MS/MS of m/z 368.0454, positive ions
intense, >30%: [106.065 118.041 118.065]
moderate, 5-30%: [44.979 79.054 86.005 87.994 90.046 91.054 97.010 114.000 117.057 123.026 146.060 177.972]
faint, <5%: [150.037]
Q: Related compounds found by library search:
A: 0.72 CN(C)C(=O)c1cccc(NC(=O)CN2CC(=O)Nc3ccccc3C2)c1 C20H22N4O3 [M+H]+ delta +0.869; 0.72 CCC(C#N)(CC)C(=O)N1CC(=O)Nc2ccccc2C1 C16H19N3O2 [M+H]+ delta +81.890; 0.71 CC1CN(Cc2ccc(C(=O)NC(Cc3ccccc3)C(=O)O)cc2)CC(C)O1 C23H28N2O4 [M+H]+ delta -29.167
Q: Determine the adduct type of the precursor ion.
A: [M+H]+
Q: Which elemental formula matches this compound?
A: C15H14ClN3O4S
Q: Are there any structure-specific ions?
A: 91.054 = benzyl/tropylium
Q: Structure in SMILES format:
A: NC(C(=O)NC1C(=O)N2C(C(=O)O)=C(Cl)CSC12)c1ccccc1
Q: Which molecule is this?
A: cefaclor
Q: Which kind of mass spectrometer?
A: Orbitrap ID-X
Q: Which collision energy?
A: NCE 60
